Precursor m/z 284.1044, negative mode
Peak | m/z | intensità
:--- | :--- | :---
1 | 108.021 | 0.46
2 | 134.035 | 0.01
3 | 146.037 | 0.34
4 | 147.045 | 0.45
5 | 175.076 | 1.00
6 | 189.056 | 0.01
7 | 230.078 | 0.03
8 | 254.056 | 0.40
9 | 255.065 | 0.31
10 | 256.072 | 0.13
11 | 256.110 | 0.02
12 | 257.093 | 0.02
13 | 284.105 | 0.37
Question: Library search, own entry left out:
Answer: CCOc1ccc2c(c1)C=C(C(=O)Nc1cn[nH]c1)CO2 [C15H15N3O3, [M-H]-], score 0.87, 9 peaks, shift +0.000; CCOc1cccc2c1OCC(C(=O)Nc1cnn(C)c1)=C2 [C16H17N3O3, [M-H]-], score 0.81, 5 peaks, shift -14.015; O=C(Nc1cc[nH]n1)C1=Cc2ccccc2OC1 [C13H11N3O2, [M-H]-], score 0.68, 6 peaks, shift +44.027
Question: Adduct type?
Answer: [M-H]-
Question: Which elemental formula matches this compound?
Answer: C15H15N3O3
Question: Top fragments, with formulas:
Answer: 175.076 C11H11O2-, 147.045 C9H7O2-, 108.021 C4H2N3O-
Question: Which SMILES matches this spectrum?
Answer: CCOc1cccc2c1OCC(C(=O)Nc1cn[nH]c1)=C2
Question: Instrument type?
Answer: Bruker timsTOF Pro 2
Question: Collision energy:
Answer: 20 eV
Question: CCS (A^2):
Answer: 171.4
